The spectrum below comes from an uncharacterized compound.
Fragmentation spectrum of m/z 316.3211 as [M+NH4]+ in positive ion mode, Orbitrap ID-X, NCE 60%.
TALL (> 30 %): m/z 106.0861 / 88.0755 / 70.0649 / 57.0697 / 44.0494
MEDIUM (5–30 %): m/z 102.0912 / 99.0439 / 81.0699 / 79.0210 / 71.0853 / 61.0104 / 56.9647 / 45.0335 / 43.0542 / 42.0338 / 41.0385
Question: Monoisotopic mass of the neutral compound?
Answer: 298.2872
Question: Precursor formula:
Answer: C19H42NO2+
Question: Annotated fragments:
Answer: 81.0699 C6H9+, 71.0853 C5H11+, 57.0697 C4H9+, 45.0335 C2H5O+, 43.0542 C3H7+, 41.0385 C3H5+
Question: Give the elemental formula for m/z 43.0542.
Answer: C3H7+
Question: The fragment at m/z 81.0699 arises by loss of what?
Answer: C13H33NO2
Question: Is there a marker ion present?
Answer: 57.0697 = butyl cation
Question: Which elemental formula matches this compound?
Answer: C19H38O2
Question: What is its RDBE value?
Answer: 1
Question: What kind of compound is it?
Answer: Fatty Acyls / Fatty acid esters
Question: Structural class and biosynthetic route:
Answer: Fatty acids; Fatty esters; Wax monoesters
Question: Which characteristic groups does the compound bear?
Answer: ester; methoxy; long alkyl chain
Question: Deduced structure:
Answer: CCCCCCCCCCCCCCCCCC(=O)OC
Question: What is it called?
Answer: Methyl stearate
